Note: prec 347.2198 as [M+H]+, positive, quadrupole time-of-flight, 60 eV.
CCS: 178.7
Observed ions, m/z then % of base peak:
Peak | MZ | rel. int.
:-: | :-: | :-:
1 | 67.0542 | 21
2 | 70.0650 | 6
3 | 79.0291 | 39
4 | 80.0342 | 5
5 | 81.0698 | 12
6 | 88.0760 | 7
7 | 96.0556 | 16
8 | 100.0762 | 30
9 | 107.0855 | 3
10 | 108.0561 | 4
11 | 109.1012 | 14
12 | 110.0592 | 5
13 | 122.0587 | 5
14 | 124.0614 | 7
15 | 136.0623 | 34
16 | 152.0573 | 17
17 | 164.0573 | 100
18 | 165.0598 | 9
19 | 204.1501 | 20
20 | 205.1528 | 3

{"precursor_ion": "C17H27N6O2+", "diagnostic_ions": "100.0762 = methylene-morpholinium", "formula": "C17H26N6O2", "smiles": "O=c1[nH]nc2ccc(NCC3(CN4CCOCC4)CCCCC3)nn12"}
